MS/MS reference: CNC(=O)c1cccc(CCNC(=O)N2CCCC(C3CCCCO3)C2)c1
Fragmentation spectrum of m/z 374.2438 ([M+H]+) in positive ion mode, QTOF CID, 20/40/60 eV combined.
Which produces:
'70.0662': 3
'79.0553': 4
'81.0707': 4
'84.0817': 5
'93.0704': 5
'96.0814': 4
'110.0971': 11
'151.1125': 17
'152.1441': 12
'161.1071': 4
'162.0921': 4
'168.1390': 12
'170.1547': 77
'174.0555': 3
'178.1235': 6
'179.1195': 4
'196.1340': 56
'205.0979': 7
'343.2024': 5
'374.2447': 100
CCS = 185.7
